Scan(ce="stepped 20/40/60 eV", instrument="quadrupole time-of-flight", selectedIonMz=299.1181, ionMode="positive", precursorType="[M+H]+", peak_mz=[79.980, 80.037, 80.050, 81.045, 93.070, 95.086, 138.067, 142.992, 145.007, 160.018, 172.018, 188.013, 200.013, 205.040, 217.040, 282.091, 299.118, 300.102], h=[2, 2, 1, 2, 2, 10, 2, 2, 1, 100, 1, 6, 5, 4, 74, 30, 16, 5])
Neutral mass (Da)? 298.1100
Which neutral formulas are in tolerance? C20H14N2O (+0.7 ppm), C12H18N4O3S (+2.9 ppm), C19H19ClO (-5.4 ppm); 38 CHNOPSFCl formulas within 10 ppm
Which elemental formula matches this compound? C12H18N4O3S
Peak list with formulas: 282.091 C12H16N3O3S+; 217.040 C6H9N4O3S+; 95.086 C7H11+
Compound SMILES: CC1(C)C2CN(C(=O)Cn3cc(S(N)(=O)=O)cn3)CC21
